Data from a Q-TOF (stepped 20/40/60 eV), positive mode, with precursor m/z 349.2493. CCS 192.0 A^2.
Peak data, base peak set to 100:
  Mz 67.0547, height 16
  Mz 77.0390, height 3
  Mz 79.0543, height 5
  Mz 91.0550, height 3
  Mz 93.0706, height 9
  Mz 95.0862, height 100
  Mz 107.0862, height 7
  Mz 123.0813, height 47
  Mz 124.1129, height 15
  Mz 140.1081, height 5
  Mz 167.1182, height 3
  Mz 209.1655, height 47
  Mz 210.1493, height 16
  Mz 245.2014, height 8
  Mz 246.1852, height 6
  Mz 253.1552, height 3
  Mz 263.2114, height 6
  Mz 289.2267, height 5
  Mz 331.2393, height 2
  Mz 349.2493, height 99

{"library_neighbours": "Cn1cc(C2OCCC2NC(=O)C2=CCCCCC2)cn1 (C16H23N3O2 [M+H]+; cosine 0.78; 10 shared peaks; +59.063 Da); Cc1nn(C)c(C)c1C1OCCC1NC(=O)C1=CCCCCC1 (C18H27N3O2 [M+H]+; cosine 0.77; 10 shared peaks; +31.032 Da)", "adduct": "[M+H]+", "candidate_formulas": "C20H32N2O3 (+2.1 ppm), C18H34F2N2S (+2.7 ppm), C20H35ClF2 (+7.1 ppm), C15H30F2N6O (-8.3 ppm); 17 CHNOPSFCl formulas within 10 ppm", "formula": "C20H32N2O3", "fragments": "210.1493 C12H20NO2+; 209.1655 C12H21N2O+; 123.0813 C8H11O+; 95.0862 C7H11+; 67.0547 C5H7+", "name": "N-({6-[(2R)-2-methoxypropanoyl]-6-azaspiro[3.4]octan-7-yl}methyl)bicyclo[4.1.0]heptane-1-carboxamide", "smiles": "COC(C)C(=O)N1CC2(CCC2)CC1CNC(=O)C12CCCCC1C2"}
